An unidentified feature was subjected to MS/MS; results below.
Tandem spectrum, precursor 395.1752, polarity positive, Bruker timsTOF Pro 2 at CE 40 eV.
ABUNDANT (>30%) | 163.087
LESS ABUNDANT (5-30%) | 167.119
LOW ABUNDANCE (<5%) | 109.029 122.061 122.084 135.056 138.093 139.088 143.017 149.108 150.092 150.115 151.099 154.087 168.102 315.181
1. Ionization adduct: [M+H]+
2. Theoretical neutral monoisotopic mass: 394.1675
3. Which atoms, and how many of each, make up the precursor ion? C18H27N4O4S+
4. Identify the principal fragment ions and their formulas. 167.119 C9H15N2O+, 163.087 C9H11N2O+, 135.056 C7H7N2O+
5. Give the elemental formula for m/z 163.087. C9H11N2O+
6. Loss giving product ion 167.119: C9H12N2O3S
7. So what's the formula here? C18H26N4O4S
8. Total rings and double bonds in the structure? 8
9. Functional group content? amide, sulfone, pyrazole
10. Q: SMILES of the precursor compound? CCn1nc(C(=O)N2CC3(C2)C(C(=O)N(C)C)CCS3(=O)=O)cc1C1CC1
